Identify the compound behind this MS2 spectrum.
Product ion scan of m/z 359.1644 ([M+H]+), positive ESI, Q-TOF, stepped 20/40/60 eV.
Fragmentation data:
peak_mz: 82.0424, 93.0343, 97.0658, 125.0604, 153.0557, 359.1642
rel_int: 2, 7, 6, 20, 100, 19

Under [M+H]+, neutral M equals 359.1644 - 1.0073 = 358.1571 Da.
Taking C16H26N2O5S from the 74 candidates at 10 ppm (+2.5 ppm error, RDBE 5).
My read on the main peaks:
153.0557 C8H9O3+, loss of C8H18N2O2S
125.0604 C7H9O2+, loss of C9H18N2O3S
97.0658 C6H9O+, loss of C10H18N2O4S
93.0343 C6H5O+, loss of C10H22N2O4S
Fragment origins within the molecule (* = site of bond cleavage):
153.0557 *Cc1cc(C)c(C(=O)OC)o1
125.0604 *Cc1cc(C)c(C(*)=O)o1
97.0658 *Cc1cc(C)c(*)o1
93.0343 *Cc1cc(C)c(*)o1
The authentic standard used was methyl 3-methyl-5-{[4-(propane-1-sulfonamido)piperidin-1-yl]methyl}furan-2-carboxylate, C16H26N2O5S, SMILES CCCS(=O)(=O)NC1CCN(Cc2cc(C)c(C(=O)OC)o2)CC1.
